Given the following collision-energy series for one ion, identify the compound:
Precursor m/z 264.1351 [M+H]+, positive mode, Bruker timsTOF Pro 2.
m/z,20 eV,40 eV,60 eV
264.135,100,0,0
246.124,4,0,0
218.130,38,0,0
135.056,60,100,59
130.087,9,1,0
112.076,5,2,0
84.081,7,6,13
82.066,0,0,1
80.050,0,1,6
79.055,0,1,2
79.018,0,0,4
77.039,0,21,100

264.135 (C13H18N3O3+) is most intense at low collision energy but is overtaken by 77.039 (C6H5+) at high collision energy.
Top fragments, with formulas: 218.130 C12H16N3O+; 135.056 C7H7N2O+; 84.081 C5H10N+; 77.039 C6H5+. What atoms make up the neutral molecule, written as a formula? C13H17N3O3. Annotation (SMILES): C(=O)(O)C1(C)CCN(C(=O)c2cc(C3CC3)[nH]n2)C1.
